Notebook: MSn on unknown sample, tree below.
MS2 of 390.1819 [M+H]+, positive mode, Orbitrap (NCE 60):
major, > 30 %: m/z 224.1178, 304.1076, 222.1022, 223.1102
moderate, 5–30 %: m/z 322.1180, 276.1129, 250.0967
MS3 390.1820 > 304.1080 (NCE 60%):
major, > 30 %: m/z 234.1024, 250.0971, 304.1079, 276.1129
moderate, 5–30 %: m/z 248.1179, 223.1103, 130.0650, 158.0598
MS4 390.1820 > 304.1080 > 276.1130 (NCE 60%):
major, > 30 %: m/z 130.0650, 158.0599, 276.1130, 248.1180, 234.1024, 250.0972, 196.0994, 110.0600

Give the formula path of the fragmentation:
C23H24N3O3+ -(C5H10O)-> C18H14N3O2+ -(CO)-> C17H14N3O+
FORMULA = C23H23N3O3
SMILES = c1(-c2ccc(NC(=O)C3CC(C)=CCC3C(=O)O)cc2)cn2cccc(C)c2n1
